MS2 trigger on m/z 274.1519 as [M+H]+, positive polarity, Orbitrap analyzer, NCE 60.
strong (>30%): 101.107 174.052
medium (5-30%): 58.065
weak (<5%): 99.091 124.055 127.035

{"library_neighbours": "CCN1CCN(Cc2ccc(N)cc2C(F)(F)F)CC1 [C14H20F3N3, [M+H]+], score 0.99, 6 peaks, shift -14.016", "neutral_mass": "273.1453", "formula": "C13H18F3N3", "precursor_ion": "C13H19F3N3+", "fragments": "174.052 C8H7F3N+; 101.107 C5H13N2+; 58.065 C3H8N+", "rdbe": "5", "smiles": "CN1CCN(Cc2ccc(N)cc2C(F)(F)F)CC1"}
